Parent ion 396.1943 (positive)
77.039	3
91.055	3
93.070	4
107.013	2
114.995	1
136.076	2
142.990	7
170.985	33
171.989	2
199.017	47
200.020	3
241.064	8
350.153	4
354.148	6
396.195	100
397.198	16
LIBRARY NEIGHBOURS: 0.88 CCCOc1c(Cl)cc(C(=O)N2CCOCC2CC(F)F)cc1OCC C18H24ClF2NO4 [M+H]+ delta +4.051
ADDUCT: [M+H]+
CANDIDATE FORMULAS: C22H26ClN5 (-1.6 ppm), C21H30ClNO4 (+1.7 ppm), C24H26FNO3 (-6.7 ppm), C16H26N7O3P (+9.0 ppm); 78 CHNOPSFCl formulas within 10 ppm
FORMULA: C21H30ClNO4
PRECURSOR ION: C21H31ClNO4+
NAME: 6-(3-chloro-5-ethoxy-4-propoxybenzoyl)-2-ethoxy-6-azaspiro[3.4]octane
SMILES: CCCOc1c(Cl)cc(C(=O)N2CCC3(CC(OCC)C3)C2)cc1OCC
INSTRUMENT: Bruker timsTOF Pro 2
COLLISION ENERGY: stepped 20/40/60 eV
CCS: 206.9
